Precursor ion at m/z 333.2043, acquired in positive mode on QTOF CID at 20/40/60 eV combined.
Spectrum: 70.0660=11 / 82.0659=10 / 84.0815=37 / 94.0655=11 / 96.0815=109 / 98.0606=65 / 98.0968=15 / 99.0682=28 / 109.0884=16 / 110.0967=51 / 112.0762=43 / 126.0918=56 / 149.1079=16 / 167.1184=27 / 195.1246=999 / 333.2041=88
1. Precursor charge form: [M+H]+
2. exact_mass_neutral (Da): 332.1961
3. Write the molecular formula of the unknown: C16H24N6O2
4. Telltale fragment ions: 84.0815 = tetrahydropyridinium (piperidine type)
5. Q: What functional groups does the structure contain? alcohol; tertiary amine; piperidine
6. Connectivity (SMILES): OC1(Cn2ccnn2)CCCN(Cc2nc(C3CCCC3)no2)C1
